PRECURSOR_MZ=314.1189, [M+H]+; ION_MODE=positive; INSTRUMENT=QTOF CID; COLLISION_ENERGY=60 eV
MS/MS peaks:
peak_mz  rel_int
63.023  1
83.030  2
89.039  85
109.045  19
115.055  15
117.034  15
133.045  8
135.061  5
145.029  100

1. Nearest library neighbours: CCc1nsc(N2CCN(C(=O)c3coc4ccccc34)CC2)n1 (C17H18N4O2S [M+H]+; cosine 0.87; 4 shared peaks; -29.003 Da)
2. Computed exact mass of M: 313.1114
3. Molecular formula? C18H16FNO3
4. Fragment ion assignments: 135.061 C9H8F+, 133.045 C9H6F+, 109.045 C7H6F+, 89.039 C7H5+
5. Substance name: N-[2-(4-fluorophenyl)-3-hydroxypropyl]-1-benzofuran-3-carboxamide
6. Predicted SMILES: O=C(NCC(CO)c1ccc(F)cc1)c1coc2ccccc12
